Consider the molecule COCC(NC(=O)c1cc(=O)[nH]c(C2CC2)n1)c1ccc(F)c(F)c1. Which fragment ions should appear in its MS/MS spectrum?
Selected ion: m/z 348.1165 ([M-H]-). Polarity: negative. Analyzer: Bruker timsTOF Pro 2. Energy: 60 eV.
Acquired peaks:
66.035:100 135.056:94 134.049:24 133.040:12 65.998:10 133.037:7 91.031:6 206.042:5 177.068:5 66.000:5 112.018:4 235.053:3
